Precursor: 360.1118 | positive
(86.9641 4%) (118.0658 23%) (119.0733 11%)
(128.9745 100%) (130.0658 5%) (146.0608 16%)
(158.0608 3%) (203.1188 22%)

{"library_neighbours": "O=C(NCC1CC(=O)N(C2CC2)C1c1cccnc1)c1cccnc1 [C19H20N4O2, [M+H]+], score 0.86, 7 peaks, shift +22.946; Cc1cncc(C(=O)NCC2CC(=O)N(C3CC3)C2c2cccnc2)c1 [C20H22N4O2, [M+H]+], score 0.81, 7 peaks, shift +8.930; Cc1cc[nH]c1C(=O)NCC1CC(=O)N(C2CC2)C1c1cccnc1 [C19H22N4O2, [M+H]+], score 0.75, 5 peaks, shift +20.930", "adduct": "[M+H]+", "formula": "C18H18ClN3O3", "fragments": "203.1188 C12H15N2O+, 128.9745 C5H2ClO2+, 118.0658 C8H8N+", "smiles": "O=C(NCC1CC(=O)N(C2CC2)C1c1cccnc1)c1ccoc1Cl", "instrument": "Bruker timsTOF Pro 2", "collision_energy": "40 eV", "ccs": "186.2"}
